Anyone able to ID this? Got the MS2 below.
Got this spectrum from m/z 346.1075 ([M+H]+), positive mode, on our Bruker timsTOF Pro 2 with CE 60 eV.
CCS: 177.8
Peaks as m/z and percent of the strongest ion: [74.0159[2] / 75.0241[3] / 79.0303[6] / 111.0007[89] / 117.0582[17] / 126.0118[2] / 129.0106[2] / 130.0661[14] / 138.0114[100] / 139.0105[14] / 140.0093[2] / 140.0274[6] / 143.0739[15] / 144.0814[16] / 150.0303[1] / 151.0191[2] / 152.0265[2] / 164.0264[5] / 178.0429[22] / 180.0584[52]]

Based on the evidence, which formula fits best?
C16H16ClN5O2
Predicted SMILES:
n1ccnc(C(N)=O)c1C(=O)NC1CCN(c2ccc(Cl)cc2)C1
